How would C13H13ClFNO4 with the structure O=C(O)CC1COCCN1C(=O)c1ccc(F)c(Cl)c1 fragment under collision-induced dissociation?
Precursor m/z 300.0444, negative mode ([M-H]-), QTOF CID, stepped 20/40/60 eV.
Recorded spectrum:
#M/Z|intensity
128.9913|114
172.9813|22
198.0136|136
256.0552|1000
300.0453|268
